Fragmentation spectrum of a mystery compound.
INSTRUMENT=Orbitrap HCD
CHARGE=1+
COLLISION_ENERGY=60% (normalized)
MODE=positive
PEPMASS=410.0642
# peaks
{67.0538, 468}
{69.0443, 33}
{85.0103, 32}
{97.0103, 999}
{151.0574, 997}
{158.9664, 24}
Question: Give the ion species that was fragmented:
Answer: [M+H]+
Question: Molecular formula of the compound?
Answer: C19H20ClNO3S2
Question: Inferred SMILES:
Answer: O=C(N1CC(S(=O)(=O)c2ccc(Cl)cc2)C1)C1(c2cccs2)CCCC1
